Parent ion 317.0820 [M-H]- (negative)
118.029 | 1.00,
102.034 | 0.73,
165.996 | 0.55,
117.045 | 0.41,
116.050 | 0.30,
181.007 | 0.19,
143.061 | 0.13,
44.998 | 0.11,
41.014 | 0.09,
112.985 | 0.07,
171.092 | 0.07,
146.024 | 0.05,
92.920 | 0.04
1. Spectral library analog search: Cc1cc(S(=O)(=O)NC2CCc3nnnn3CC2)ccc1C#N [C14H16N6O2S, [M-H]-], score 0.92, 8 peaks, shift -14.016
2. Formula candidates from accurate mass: C13H14N6O2S (-1.9 ppm), C8H17F2N4O5P (-3.7 ppm), C10H20FO8P (+4.1 ppm), C21H15FS (+4.5 ppm); 38 CHNOPSFCl formulas within 5 ppm
3. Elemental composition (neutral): C13H14N6O2S
4. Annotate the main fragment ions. 181.007 C7H5N2O2S-; 165.996 C7H4NO2S-; 102.034 C7H4N-
5. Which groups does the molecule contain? nitrile; sulfonamide; benzene ring
6. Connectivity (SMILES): c1cc(S(=O)(=O)NC2CCc3nnnn3CC2)ccc1C#N
7. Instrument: Orbitrap ID-X
8. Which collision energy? NCE 45%
